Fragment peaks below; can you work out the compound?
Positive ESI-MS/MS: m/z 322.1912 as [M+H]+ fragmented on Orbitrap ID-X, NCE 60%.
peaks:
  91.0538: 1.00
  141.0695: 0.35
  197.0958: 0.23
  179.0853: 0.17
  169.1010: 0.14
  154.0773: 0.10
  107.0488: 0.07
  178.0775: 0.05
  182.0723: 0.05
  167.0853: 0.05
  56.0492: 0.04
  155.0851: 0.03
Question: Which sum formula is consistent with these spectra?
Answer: C20H23N3O
Question: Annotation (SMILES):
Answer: c1ccc(COc2cccc(CNCCCn3ccnc3)c2)cc1
